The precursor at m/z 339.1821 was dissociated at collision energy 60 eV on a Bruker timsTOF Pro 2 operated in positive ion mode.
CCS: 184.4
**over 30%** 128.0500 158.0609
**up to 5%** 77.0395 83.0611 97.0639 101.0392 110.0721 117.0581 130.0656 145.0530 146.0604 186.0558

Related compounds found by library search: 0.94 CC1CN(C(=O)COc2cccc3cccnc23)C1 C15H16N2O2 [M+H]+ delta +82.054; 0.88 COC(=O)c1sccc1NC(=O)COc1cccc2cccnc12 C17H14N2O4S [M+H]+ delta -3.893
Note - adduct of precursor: [M+H]+
Formula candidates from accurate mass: C19H22N4O2 (+1.6 ppm), C11H23F5N4O2 (+2.1 ppm), C12H27FN6S2 (+7.6 ppm); 38 CHNOPSFCl formulas within 10 ppm
What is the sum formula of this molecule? C19H22N4O2
What's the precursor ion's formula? C19H23N4O2+
Which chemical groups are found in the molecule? amide, benzene ring, pyridine, pyrazole
Assigned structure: Cc1cc(NC(=O)COc2cccc3cccnc23)n(C(C)(C)C)n1
Identify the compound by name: N-(1-tert-butyl-3-methyl-1H-pyrazol-5-yl)-2-(quinolin-8-yloxy)acetamide
